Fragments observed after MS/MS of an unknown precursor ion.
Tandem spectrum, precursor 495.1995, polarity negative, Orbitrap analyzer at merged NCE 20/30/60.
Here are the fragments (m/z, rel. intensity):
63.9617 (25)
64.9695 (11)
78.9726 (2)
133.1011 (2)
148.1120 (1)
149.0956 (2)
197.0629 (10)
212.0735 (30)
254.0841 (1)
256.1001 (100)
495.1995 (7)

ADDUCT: [M-H]-
NEUTRAL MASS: 496.2066
PRECURSOR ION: C24H35N2O5S2-
FRAGMENTS: 256.1001 C12H18NO3S-
FORMULA: C24H36N2O5S2
RDBE: 8
SMILES: Cc1cc(C)c(C)c(S(=O)(=O)NCCN(CCO)S(=O)(=O)c2c(C)c(C)cc(C)c2C)c1C
